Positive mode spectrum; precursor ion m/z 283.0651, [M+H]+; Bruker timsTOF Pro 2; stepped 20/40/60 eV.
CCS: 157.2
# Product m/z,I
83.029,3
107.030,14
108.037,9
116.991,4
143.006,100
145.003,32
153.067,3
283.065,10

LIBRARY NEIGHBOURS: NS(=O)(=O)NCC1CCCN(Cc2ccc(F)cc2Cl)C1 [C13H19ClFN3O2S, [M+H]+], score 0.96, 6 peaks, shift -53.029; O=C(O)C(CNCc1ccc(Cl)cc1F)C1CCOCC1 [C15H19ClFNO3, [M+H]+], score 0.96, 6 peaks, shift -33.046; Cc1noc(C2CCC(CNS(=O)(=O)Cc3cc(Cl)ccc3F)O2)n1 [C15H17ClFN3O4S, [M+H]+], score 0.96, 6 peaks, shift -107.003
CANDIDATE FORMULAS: C14H16ClO2P (+0.6 ppm), C13H12ClFN2O2 (+2.4 ppm), C12H12FN2O3P (+3.1 ppm), C9H10F4N4S (+5.6 ppm), C8H15ClN4O3S (+8.8 ppm); 46 CHNOPSFCl formulas within 10 ppm
FORMULA: C13H12ClFN2O2
FRAGMENTS: 153.067 C7H9N2O2+, 143.006 C7H5ClF+, 108.037 C7H5F+, 107.030 C7H4F+
SMILES: Cc1cc(C(=O)N(C)Cc2c(F)cccc2Cl)on1
NAME: N-[(2-chloro-6-fluorophenyl)methyl]-N,3-dimethyl-1,2-oxazole-5-carboxamide
